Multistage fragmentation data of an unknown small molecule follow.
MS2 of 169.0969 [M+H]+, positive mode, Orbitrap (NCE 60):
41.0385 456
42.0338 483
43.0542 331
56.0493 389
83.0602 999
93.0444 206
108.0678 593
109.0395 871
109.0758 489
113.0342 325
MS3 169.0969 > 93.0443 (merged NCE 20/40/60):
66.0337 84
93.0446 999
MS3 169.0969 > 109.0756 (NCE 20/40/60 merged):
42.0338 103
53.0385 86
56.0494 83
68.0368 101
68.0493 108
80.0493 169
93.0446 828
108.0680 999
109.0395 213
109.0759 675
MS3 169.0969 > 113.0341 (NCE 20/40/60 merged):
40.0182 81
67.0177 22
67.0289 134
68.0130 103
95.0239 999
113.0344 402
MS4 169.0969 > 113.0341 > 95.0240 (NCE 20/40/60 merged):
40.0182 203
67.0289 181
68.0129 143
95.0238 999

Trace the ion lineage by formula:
C8H13N2O2+ -(C3H8O2)-> C5H5N2+
C8H13N2O2+ -(C2H4O2)-> C6H9N2+
C8H13N2O2+ -(C4H8)-> C4H5N2O2+ -(H2O)-> C4H3N2O+
- Formula: C8H12N2O2
- Structure, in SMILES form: Cc1[nH]nc(C(C)C)c1C(=O)O
